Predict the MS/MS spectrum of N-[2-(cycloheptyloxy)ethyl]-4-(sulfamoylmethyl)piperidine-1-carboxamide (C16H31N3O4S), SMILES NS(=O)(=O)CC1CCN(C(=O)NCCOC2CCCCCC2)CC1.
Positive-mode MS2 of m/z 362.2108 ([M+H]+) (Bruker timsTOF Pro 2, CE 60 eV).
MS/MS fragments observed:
m/z	Intensität	Zuordnung
67.055	0.07	C5H7+
77.039	0.17	C6H5+
79.055	0.77	C6H7+
81.071	1.00	C6H9+
82.066	0.89	C5H8N+
95.050	0.34	C6H7O+
96.081	0.14	C6H10N+
98.097	0.52	C6H12N+
99.056	0.38	C4H7N2O+
106.065	0.18	C7H8N+
124.077	0.20	C7H10NO+
153.103	0.36	C8H13N2O+
162.059	0.08	C6H12NO2S+
167.119	0.17	C9H15N2O+
179.086	0.07
248.107	0.19	C9H18N3O3S+
CCS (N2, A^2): 189.8
